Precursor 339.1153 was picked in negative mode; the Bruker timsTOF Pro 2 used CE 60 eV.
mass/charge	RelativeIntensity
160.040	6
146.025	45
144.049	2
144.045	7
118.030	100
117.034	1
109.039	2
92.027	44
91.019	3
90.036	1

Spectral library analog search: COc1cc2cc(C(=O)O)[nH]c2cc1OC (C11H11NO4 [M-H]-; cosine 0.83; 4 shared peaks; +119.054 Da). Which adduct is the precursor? [M-H]-. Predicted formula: C19H17FN2O3. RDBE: 12. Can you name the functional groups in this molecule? amide; benzene ring; aryl fluoride. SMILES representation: N(C(=O)c1cccc(OCc2ccc(F)cc2)c1)c1c(C)noc1C.
